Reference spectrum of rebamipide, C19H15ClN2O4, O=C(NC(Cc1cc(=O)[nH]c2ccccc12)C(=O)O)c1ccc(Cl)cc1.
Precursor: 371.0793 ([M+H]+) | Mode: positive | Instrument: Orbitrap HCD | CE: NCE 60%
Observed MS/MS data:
**large [>30%]** 138.9944 [C7H4ClO+]	170.0600 [C11H8NO+]	216.0654 [C12H10NO3+]
**medium [5-30%]** 129.0100	139.0057	142.0650 [C10H8N+]	154.0650 [C11H8N+]	198.0548 [C12H8NO2+]
